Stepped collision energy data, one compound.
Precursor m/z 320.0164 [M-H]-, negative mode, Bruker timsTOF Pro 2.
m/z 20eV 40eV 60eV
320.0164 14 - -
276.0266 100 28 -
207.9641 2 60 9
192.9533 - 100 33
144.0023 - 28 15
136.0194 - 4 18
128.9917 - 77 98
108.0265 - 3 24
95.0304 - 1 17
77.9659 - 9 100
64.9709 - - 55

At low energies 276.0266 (C11H12ClFNO2S-) dominates the spectrum; 77.9659 (NO2S-) does so at high energies.
Fragments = 276.0266 C11H12ClFNO2S-, 207.9641 C6H4ClFNO2S-, 192.9533 C6H3ClFO2S-, 128.9917 C6H3ClF-, 95.0304 C6H4F-, 77.9659 NO2S-, 64.9709 HO2S-
Formula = C12H13ClFNO4S
Smiles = c1cc(F)cc(S(=O)(=O)N2CCC(C)(C(=O)O)C2)c1Cl
